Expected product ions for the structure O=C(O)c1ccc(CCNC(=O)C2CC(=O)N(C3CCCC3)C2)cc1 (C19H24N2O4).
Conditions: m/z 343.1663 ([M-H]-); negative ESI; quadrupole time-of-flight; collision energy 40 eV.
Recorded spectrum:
big peaks at m/z 98.0252 / 202.0879.
mid-size peaks at m/z 91.0563 / 127.0513 / 135.0448 / 231.1140.
small peaks at m/z 82.0301 / 178.0873.
Ion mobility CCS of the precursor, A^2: 182.6
